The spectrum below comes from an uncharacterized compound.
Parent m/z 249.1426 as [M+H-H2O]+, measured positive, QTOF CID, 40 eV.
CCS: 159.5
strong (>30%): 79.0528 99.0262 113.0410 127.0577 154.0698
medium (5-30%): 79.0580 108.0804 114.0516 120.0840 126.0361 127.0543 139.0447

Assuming [M+H-H2O]+, subtracting the adduct gives 249.1426 + 17.0033 = 266.1459 Da for the neutral.
Entry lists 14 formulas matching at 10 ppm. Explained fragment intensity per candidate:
C11H23FN2O2S -2.0 ppm, 84%
C14H22N2OS +2.3 ppm, 88%
C12H27O2PS -3.9 ppm, 43%
C11H20F2N2O3 +6.3 ppm, 55%
Formula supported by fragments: C14H22N2OS, +2.3 ppm, RDBE 5.
Peak-by-peak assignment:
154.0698 C8H12NS+, loss of C6H9N
139.0447 C7H9NS+, loss of C7H12N
126.0361 C6H8NS+, loss of C8H13N
108.0804 C7H10N+, loss of C7H11NS
79.0528 C6H7+, loss of C8H14N2S
The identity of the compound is CC(C)(C)c1csc(CN2CC(O)(C3CC3)C2)n1, formula C14H22N2OS.
